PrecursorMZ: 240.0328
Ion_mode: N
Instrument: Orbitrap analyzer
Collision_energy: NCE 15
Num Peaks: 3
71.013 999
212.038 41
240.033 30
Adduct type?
[M-H]-
exact_mass_neutral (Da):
241.0409
Formula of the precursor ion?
C10H10NO4S-
Label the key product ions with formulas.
212.038 C9H10NO3S-; 71.013 C3H3O2-
Determine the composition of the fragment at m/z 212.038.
C9H10NO3S-
Can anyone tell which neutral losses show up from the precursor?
CO (carbon monoxide) to 212.038
So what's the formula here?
C10H11NO4S
Unsaturation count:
6
Which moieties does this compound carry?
carboxylic acid, sulfonamide, benzene ring
In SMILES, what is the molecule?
O=C(O)C1CCN1S(=O)(=O)c1ccccc1
